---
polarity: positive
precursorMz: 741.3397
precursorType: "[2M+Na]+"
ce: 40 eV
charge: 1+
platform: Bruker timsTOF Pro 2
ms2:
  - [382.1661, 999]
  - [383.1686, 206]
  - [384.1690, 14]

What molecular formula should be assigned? C18H22FN5O2
